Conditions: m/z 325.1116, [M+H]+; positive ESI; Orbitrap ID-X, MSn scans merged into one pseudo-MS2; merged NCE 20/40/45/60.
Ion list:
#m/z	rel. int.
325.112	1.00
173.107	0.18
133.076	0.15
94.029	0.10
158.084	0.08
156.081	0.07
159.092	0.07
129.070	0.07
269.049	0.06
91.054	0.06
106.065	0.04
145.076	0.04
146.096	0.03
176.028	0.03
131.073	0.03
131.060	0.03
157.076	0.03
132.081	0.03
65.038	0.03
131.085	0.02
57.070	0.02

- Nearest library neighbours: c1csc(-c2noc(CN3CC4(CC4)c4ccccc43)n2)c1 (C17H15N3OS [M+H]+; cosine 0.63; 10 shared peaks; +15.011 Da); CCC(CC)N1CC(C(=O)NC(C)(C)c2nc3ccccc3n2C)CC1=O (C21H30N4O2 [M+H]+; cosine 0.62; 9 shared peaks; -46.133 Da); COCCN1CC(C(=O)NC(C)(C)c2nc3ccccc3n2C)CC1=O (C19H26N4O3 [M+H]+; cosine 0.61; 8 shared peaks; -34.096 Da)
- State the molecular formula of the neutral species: C17H16N4OS
- Write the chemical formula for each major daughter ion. 269.049 C13H9N4OS+
- Structure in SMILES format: c1cc(C(C)(C)C)ccc1-c1nn2c(-c3ccco3)nnc2s1
- Compound: 6-(4-tert-butylphenyl)-3-(2-furyl)[1,2,4]triazolo[3,4-b][1,3,4]thiadiazole
